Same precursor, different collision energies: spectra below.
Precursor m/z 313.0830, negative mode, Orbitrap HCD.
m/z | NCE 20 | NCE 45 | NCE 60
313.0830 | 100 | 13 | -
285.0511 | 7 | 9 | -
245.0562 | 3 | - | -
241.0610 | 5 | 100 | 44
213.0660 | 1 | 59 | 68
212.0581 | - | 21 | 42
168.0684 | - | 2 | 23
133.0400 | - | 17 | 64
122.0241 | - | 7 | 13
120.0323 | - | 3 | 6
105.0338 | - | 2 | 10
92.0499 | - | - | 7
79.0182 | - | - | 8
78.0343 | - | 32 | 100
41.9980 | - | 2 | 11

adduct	[M-H]-
fragments	241.0610 C13H9N2O3-; 213.0660 C12H9N2O2-; 41.9980 CNO-
formula	C16H14N2O5
smiles	CCOC(=O)c1c(C)c(=O)oc2c1c(=O)[nH]n2-c1ccccc1
